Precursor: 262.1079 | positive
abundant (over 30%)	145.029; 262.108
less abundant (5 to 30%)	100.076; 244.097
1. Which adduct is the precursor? [M+H]+
2. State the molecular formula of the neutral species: C14H15NO4
3. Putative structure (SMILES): c1cccc2c(C(=O)N3CC(O)CC3CO)coc12
4. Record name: (3R,5S)-1-(1-benzofuran-3-carbonyl)-5-(hydroxymethyl)pyrrolidin-3-ol
5. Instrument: Bruker timsTOF Pro 2
6. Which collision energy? 20 eV
7. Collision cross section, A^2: 157.8
